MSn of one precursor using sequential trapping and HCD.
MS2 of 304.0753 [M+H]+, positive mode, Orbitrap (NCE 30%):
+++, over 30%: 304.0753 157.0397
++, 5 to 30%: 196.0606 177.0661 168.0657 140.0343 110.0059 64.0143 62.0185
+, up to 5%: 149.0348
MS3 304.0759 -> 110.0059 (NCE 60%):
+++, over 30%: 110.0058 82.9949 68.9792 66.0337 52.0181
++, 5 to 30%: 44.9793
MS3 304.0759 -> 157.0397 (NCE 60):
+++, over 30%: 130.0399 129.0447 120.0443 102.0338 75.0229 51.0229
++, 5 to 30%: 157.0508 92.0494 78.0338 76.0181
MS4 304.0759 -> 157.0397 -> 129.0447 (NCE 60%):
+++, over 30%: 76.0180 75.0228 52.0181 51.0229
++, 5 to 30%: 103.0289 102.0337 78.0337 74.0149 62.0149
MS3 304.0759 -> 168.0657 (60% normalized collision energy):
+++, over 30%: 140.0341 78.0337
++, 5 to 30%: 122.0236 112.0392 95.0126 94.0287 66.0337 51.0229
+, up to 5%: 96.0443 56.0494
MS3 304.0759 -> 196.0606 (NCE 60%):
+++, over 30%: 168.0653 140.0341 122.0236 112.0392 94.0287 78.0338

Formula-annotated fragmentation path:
C14H14N3O3S+ -(C9H10N2O3)-> C5H4NS+
C14H14N3O3S+ -(C5H9NO2S)-> C9H5N2O+ -(CO)-> C8H5N2+
Give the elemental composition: C14H13N3O3S. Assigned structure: O=C(c1ccc2nccnc2c1)N1CC2CC1CS2(=O)=O.
